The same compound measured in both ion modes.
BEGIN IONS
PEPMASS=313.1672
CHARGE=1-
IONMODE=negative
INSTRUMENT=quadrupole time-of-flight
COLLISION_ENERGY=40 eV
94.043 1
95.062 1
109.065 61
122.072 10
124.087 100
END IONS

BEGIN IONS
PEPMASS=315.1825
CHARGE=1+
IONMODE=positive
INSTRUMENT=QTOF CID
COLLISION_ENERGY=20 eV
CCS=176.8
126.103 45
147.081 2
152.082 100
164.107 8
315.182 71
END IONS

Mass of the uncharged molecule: 314.1745 from 313.1672 as [M-H]-; 314.1752 from 315.1825 as [M+H]+.
Which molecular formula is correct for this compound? C17H22N4O2. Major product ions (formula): from the [M-H]- precursor, 124.087 C6H10N3-, 122.072 C6H8N3-, 109.065 C7H9O-. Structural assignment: CCc1cc(NC(=O)NC2CCOC2c2ccccc2)n(C)n1.
